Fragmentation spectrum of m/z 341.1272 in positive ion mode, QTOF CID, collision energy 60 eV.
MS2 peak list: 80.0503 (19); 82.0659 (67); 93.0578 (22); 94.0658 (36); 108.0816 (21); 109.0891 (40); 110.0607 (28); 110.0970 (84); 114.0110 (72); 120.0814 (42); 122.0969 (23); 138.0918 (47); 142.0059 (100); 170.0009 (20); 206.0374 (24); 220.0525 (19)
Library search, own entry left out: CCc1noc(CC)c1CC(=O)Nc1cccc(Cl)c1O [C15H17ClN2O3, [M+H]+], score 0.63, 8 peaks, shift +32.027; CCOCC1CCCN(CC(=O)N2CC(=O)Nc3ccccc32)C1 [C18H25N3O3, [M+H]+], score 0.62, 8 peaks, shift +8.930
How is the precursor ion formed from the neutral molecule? [M+H]+
Monoisotopic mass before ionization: 340.1190
Molecular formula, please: C16H21ClN2O4
Write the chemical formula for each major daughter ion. 142.0059 C6H5ClNO+, 138.0918 C8H12NO+, 114.0110 C5H5ClN+, 110.0970 C7H12N+, 82.0659 C5H8N+
Assigned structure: COC(=O)C(C)N1CCC(C(=O)Nc2cc(Cl)ccc2O)CC1
Compound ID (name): methyl 2-{4-[(5-chloro-2-hydroxyphenyl)carbamoyl]piperidin-1-yl}propanoate
